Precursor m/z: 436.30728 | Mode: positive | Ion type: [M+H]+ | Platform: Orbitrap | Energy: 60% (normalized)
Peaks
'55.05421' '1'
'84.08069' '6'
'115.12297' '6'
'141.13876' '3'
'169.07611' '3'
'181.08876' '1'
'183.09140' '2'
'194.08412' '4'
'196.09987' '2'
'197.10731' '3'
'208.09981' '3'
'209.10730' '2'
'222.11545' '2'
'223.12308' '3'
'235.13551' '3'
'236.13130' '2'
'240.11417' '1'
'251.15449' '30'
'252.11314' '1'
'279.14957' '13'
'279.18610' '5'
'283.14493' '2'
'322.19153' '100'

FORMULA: C26H37N5O
GROUPS: amide; tertiary amine; aniline nitrogen; benzene ring; pyridine; piperazine
SMILES: CCN1CCN(CCNC(=O)c2cccc(-c3ccc(N4CCCCCC4)nc3)c2)CC1
NAME: 3-[6-(AZEPAN-1-YL)PYRIDIN-3-YL]-N-[2-(4-ETHYLPIPERAZIN-1-YL)ETHYL]BENZAMIDE
